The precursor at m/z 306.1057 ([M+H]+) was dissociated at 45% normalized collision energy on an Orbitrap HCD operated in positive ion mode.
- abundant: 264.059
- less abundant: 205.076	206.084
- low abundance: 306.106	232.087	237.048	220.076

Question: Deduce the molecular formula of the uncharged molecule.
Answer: C18H15N3S
Question: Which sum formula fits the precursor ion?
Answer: C18H16N3S+
Question: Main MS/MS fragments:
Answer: 264.059 C15H10N3S+
Question: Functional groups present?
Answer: thioether; benzene ring
Question: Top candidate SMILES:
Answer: CCCSc1nnc2c3ccccc3c3ccccc3c2n1
